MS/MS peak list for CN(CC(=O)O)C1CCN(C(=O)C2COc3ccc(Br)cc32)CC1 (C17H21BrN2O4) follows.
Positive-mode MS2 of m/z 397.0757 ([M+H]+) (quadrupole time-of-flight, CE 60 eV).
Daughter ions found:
| ProductMz | height | assignment |
| ---: | ---: | ---: |
| 84.0810 | 14 | C5H10N+ |
| 103.0629 | 2 | C4H9NO2+ |
| 118.0413 | 100 | C8H6O+ |
| 196.9596 | 10 | C8H6BrO+ |
